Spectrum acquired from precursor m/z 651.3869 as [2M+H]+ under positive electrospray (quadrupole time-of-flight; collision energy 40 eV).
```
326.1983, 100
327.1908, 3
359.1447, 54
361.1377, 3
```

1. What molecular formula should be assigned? C18H23N5O
2. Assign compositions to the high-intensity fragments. 326.1983 C18H24N5O+
3. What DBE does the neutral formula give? 10
4. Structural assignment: O=C(C(C1CC1)C1CC1)N1CCC(Nc2ccc3nccn3n2)C1
5. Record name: 2,2-dicyclopropyl-1-[3-({imidazo[1,2-b]pyridazin-6-yl}amino)pyrrolidin-1-yl]ethan-1-one
